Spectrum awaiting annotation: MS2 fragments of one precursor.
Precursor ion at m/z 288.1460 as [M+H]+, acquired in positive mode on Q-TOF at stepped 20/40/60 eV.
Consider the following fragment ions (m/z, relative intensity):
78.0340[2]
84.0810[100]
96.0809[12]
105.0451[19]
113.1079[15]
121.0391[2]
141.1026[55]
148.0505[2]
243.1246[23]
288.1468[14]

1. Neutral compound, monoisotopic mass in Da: 287.1382
2. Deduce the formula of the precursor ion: C14H18N5O2+
3. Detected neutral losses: CH3NO (formamide (or NH3 + CO)) to 243.1246
4. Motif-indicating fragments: 84.0810 = tetrahydropyridinium (piperidine type)
5. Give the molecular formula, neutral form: C14H17N5O2
6. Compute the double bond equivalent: 9
7. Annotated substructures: amide; tertiary amine; pyridine; piperidine
8. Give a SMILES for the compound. NC(=O)C1CCCCN1Cc1nc(-c2cccnc2)no1
9. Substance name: 1-{[3-(pyridin-3-yl)-1,2,4-oxadiazol-5-yl]methyl}piperidine-2-carboxamide
